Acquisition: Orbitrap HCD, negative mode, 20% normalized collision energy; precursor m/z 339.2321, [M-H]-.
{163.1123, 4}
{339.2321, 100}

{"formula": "C23H32O2", "rdbe": "8", "class": "Benzene and substituted derivatives", "groups": "phenol, benzene ring", "smiles": "Cc1cc(Cc2cc(C)cc(C(C)(C)C)c2O)c(O)c(C(C)(C)C)c1", "name": "Antioxidant 2246", "reported_from": "Aspergillus fumigatus"}
